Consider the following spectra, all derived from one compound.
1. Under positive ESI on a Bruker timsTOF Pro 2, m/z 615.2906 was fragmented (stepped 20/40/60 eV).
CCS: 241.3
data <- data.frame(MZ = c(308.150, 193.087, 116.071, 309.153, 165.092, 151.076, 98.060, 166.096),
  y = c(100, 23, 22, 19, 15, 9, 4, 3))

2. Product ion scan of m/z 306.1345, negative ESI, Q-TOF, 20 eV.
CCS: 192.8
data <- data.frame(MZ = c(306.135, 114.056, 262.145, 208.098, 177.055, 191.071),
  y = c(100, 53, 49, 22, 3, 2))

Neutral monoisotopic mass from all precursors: 307.1417 from 615.2906 as [2M+H]+, 307.1418 from 306.1345 as [M-H]-.
FORMULA	C16H21NO5
FRAGMENTS	from the [2M+H]+ precursor, 308.150 C16H22NO5+; 193.087 C11H13O3+; 165.092 C10H13O2+; 151.076 C9H11O2+; 116.071 C5H10NO2+
SMILES	COc1cc(CCC(=O)N2CCC(C(=O)O)C2)cc(OC)c1
